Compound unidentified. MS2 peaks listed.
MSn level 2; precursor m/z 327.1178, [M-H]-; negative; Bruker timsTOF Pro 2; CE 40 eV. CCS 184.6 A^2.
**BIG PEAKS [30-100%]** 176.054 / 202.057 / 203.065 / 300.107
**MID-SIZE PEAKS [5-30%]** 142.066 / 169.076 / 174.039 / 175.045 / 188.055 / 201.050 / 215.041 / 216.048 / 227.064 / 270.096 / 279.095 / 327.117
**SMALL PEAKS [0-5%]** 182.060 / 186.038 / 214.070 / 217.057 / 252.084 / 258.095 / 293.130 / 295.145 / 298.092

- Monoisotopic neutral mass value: 328.1245
- Major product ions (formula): 300.107 C17H18NO2S-, 203.065 C11H11N2S-, 202.057 C11H10N2S-, 176.054 C10H10NS-, 175.045 C10H9NS-
- State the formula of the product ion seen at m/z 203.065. C11H11N2S-
- Elemental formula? C18H20N2O2S
- Give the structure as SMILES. O=C(Nc1nc2c3c(ccc2s1)CCCC3)C1CC12CCOC2
